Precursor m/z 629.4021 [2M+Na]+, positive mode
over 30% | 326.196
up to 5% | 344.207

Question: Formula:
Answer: C16H25N5O
Question: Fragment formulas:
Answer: 326.196 C16H25N5NaO+
Question: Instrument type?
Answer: Bruker timsTOF Pro 2
Question: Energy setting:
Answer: stepped 20/40/60 eV
Question: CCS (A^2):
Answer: 273.4
